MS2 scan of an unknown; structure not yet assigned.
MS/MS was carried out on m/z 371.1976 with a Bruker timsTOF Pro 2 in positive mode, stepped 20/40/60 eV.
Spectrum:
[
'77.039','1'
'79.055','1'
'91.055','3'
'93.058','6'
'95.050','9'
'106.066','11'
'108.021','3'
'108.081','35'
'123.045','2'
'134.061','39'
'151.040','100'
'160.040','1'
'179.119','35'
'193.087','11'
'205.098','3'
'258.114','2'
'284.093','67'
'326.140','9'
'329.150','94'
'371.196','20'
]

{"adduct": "[M+H]+", "formula": "C21H26N2O4", "groups": "amide, methoxy, benzene ring", "smiles": "CCNC(=O)c1ccc(C)c(NC(=O)c2ccc(OC)cc2OC(C)C)c1"}
